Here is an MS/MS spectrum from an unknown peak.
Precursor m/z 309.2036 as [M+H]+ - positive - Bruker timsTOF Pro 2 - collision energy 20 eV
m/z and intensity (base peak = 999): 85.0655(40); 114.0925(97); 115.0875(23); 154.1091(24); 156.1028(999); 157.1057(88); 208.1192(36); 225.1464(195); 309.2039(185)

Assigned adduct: [M+H]+. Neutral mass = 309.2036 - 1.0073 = 308.1963 Da.
Filtering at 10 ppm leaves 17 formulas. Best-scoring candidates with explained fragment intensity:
C14H24N6O2 +0.8 ppm, 94%
C14H32N2OS2 +2.3 ppm, 32%
C11H25FN6O3 -2.9 ppm, 77%
C12H29N4O3P -4.6 ppm, 94%
C14H29FN2O2S +9.6 ppm, 85%
Result: C14H24N6O2 (+0.8 ppm, RDBE 6). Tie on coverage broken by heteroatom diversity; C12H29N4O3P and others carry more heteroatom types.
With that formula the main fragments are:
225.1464 C9H17N6O+, loss of C5H8O
208.1192 C9H14N5O+, loss of C5H11NO
156.1028 C8H14NO2+, loss of C6H11N5
114.0925 C6H12NO+, loss of C8H13N5O
85.0655 C5H9O+, loss of C9H16N6O
Possible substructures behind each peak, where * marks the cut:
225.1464 *NCCC(=O)NC(C)c1nnnn1C1CC1
208.1192 *CCC(=O)NC(C)c1nnnn1C1CC1
156.1028 *C(=O)CCNC(=O)CC(C)C
114.0925 *CNC(=O)CC(C)C
Everything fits CC(C)CC(=O)NCCC(=O)NC(C)c1nnnn1C1CC1, a C14H24N6O2 molecule.
